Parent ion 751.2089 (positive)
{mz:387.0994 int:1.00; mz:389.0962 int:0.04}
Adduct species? [2M+Na]+. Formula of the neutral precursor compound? C17H20N2O5S. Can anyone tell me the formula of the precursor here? C34H40N4NaO10S2+. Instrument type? Bruker timsTOF Pro 2. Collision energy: 40 eV. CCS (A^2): 264.2.
